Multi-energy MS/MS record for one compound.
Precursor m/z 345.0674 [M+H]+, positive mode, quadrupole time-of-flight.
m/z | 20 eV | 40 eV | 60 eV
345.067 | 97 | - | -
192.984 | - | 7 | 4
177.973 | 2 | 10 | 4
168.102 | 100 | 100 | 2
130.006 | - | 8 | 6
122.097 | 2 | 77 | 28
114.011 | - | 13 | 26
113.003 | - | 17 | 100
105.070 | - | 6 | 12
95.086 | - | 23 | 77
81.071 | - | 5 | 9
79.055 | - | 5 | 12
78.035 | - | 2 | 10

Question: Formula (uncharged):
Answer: C14H17ClN2O4S
Question: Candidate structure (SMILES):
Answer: O=C(O)C1CC2CCCCC2N1S(=O)(=O)c1cncc(Cl)c1
